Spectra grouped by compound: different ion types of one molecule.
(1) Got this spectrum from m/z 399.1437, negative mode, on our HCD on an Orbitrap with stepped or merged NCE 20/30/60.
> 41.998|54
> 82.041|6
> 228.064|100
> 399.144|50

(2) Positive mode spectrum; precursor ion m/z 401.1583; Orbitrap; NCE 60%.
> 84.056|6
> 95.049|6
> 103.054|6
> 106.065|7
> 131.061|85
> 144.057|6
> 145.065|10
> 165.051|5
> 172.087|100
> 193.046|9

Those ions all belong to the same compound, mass 400.1510 from 399.1437 as [M-H]-; 400.1510 from 401.1583 as [M+H]+.
- Write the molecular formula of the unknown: C21H19F3N4O
- Key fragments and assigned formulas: from the [M+H]+ precursor, 193.046 C11H7F2O+; 172.087 C10H10N3+; 145.065 C10H9O+; 106.065 C7H8N+; 84.056 C3H6N3+
- Structure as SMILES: Cc1nc(C(NC(=O)C2CC2c2ccc(C(F)(F)F)cc2)c2ccccc2)n[nH]1
- Known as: N-[(5-methyl-1H-1,2,4-triazol-3-yl)(phenyl)methyl]-2-[4-(trifluoromethyl)phenyl]cyclopropane-1-carboxamide
